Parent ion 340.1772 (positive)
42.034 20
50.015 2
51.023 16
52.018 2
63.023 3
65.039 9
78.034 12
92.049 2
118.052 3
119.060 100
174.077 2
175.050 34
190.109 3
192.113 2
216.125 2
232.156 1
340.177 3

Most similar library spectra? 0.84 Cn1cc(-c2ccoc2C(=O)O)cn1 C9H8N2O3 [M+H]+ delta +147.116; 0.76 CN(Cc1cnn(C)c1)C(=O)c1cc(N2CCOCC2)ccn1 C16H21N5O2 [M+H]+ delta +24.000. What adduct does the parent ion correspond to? [M+H]+. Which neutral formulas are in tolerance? C10H23ClFN9O (+0.3 ppm), C18H21N5O2 (+1.2 ppm), C13H22ClN9 (+3.7 ppm); 16 CHNOPSFCl formulas within 5 ppm. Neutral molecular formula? C18H21N5O2. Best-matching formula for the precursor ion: C18H22N5O2+. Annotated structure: Cn1cc(-c2ccc(C(=O)N3CCC(c4ccnn4C)CC3)o2)cn1. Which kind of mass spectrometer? Orbitrap ID-X, MSn scans merged into one pseudo-MS2. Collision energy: stepped or merged NCE 20/30/40/45/60.
